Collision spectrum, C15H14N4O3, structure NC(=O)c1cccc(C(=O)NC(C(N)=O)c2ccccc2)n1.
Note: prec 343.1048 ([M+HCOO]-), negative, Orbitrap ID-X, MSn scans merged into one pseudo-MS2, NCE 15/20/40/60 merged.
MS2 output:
strong (>30%): 41.9983 254.0931 297.0990
medium (5-30%): 44.9978 121.0407 211.0875
weak (<5%): 78.0348 209.0720 252.0775
